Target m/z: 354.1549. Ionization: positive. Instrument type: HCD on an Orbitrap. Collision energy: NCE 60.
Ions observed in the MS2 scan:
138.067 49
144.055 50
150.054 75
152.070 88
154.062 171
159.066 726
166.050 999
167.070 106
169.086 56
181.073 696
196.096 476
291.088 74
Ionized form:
[M+H]+
What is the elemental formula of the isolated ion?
C18H20N5O3+
Key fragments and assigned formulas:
291.088 C16H11N4O2+, 167.070 C9H11O3+, 159.066 C8H7N4+
Seeing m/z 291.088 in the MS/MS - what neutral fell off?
C2H9NO
Formula:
C18H19N5O3
Title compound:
4-(2,4,5-trimethoxyphenyl)-1,4-dihydro[1,3,5]triazino[1,2-a]benzimidazol-2-amine
Molecular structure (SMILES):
COc1cc(OC)c(C2N=C(N)Nc3nc4ccccc4n32)cc1OC
